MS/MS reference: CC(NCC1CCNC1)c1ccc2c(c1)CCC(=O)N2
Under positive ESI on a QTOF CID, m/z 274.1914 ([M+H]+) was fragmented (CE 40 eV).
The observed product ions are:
174.0917 100
146.0967 9
146.0609 6
132.0813 11
131.0730 3
129.0707 2
120.0811 3
118.0652 3
101.1088 2
84.0810 2
Ion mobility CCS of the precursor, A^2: 172.0
